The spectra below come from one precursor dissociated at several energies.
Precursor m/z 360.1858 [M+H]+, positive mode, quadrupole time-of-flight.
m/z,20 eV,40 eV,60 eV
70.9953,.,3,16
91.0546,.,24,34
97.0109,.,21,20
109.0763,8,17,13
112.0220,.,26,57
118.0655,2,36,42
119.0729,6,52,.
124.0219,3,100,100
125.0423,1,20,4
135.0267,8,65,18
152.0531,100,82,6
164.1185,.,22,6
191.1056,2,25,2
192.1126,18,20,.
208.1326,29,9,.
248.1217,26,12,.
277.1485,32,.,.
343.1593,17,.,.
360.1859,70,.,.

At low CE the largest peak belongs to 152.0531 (C8H10NS+); by high CE, 124.0219 (C6H6NS+) is largest.
FRAGMENTS: 343.1593 C18H23N4OS+; 277.1485 C14H21N4S+; 248.1217 C13H18N3S+; 208.1326 C10H16N4O+; 192.1126 C10H14N3O+; 191.1056 C10H13N3O+; 164.1185 C9H14N3+; 152.0531 C8H10NS+
FORMULA: C18H25N5OS
SMILES: CCn1cc(C2NC(=O)CCC2NCc2cnc(C3CCC3)s2)cn1
